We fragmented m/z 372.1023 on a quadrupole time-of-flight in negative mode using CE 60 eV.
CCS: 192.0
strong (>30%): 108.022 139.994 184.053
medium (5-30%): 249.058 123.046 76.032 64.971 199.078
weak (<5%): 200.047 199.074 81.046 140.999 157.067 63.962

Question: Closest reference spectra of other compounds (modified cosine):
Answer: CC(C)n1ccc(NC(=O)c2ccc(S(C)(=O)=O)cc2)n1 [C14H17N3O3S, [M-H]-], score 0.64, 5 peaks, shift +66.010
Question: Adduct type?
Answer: [M-H]-
Question: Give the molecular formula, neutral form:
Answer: C18H19N3O4S
Question: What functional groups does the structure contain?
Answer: methoxy, sulfonamide, benzene ring, pyrazole
Question: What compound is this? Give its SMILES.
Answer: COc1ccc(Oc2ccc(S(=O)(=O)NCc3ccnn3C)cc2)cc1
Question: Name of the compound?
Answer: 4-(4-methoxyphenoxy)-N-[(1-methyl-1H-pyrazol-5-yl)methyl]benzene-1-sulfonamide
